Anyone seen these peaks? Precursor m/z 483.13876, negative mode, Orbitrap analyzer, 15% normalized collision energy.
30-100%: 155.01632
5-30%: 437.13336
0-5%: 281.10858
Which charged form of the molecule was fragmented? [M+HCOO]-. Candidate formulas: C24H23FN2O3S (-1.8 ppm), C12H20F6N8OS (+4.7 ppm), C14H27FO14 (+4.7 ppm); 130 CHNOPSFCl formulas within 5 ppm. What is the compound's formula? C24H23FN2O3S. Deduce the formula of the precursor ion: C25H24FN2O5S-. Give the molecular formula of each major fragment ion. 437.13336 C24H22FN2O3S-. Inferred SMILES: Cc1ccc(S(=O)(=O)N2CCCc3cc(NC(=O)Cc4ccc(F)cc4)ccc32)cc1.
